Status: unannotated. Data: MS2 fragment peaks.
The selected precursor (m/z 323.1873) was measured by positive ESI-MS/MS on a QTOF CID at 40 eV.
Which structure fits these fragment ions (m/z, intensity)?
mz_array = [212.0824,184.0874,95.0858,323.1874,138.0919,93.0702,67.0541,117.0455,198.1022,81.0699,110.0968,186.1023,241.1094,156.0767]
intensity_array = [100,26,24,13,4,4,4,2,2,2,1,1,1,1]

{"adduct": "[M+H]+", "formula": "C19H22N4O", "smiles": "O=C(c1ccc(-c2nc(C3CC3)n[nH]2)cc1)N1CC2CCCC2C1"}
